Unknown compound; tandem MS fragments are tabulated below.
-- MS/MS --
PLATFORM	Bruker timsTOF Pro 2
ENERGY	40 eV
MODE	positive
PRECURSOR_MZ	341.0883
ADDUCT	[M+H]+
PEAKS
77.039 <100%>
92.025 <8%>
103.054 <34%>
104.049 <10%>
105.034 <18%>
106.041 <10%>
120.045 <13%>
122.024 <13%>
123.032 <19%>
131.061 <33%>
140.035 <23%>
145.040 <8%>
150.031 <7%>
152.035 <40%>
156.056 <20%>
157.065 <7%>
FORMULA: C16H12N4O5
SMILES: O=C(COc1ccc([N+](=O)[O-])cc1)Nc1nonc1-c1ccccc1
NAME: 2-(4-nitrophenoxy)-N-(4-phenyl-1,2,5-oxadiazol-3-yl)acetamide
